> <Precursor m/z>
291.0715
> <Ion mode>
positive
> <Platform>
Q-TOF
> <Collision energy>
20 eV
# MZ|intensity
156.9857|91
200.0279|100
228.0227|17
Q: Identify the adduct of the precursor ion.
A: [M+H]+
Q: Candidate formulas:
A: C9H14ClF3N2O3 (-1.0 ppm), C12H13ClF2N2O2 (+3.0 ppm), C10H9F3N4O3 (+5.3 ppm), C6H16Cl2N6O3 (-6.4 ppm), C8H20ClN2O3PS (+7.4 ppm); 50 CHNOPSFCl formulas within 10 ppm
Q: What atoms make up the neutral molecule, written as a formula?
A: C12H13ClF2N2O2
Q: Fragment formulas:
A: 228.0227 C10H8ClFNO2+; 156.9857 C7H3ClFO+
Q: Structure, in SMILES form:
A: c1(C(=O)NC(C)C(=O)NCCF)ccc(F)c(Cl)c1
